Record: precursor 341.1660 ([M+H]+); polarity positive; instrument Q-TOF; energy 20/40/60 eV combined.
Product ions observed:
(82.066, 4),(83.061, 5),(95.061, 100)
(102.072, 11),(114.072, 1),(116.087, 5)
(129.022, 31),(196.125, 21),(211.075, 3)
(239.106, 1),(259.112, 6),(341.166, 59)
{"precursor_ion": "C15H23ClFN6+", "formula": "C15H22ClFN6", "smiles": "Cn1ccnc1CN1CC(F)CC1CNCc1c(Cl)cnn1C"}
